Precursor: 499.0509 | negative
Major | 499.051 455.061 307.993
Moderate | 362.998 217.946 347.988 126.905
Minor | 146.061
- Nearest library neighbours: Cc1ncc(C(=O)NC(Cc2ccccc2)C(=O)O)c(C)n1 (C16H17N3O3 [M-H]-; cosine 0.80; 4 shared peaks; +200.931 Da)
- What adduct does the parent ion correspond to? [M-H]-
- Give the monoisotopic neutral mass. 500.0597
- Neutral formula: C23H21IN2O3
- Peak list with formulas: 455.061 C22H20IN2O-, 362.998 C15H12IN2O-, 217.946 C6H5IN-
- Report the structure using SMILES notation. O=C(O)c1cc(I)ccc1NC(=O)C(Cc1ccccc1)NCc1ccccc1
- Instrument: Orbitrap ID-X
- CE: NCE 20%
